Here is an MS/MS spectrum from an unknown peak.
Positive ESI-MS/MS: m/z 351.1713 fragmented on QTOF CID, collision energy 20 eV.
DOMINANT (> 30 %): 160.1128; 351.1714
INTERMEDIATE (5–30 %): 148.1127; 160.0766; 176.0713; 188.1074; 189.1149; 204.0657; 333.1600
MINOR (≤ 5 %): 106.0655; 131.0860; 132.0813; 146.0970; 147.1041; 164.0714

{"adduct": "[M+H]+", "neutral_mass": "350.1630", "precursor_ion": "C21H23N2O3+", "fragments": "188.1074 C12H14NO+; 176.0713 C10H10NO2+; 160.1128 C11H14N+", "formula": "C21H22N2O3", "rdbe": "12", "groups": "amide; lactam; benzene ring", "smiles": "CC1CCc2ccccc2N1C(=O)COc1ccc2c(c1)NC(=O)CC2"}
